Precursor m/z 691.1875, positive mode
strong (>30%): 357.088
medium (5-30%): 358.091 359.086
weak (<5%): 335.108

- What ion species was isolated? [2M+Na]+
- Neutral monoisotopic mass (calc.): 334.0987
- Formula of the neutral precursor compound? C16H18N2O4S
- Formula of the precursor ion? C32H36N4NaO8S2+
- MS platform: Bruker timsTOF Pro 2
- Collision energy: 20 eV
- Collision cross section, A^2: 265.2
